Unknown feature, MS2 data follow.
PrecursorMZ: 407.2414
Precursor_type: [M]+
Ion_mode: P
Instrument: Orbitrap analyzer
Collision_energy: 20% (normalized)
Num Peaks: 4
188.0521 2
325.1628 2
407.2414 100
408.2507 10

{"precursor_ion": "C22H29N7O+", "formula": "C22H29N7O", "groups": "aniline nitrogen, benzene ring, morpholine, imidazole, pyrimidine", "smiles": "Cc1cc(N2CCOCC2)ccc1Nc1nc(NC2CCCCC2)c2[nH]cnc2n1"}
